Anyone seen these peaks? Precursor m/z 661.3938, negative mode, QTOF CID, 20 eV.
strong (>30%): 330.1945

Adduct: [2M-H]-
Provide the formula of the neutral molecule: C17H25N5O2
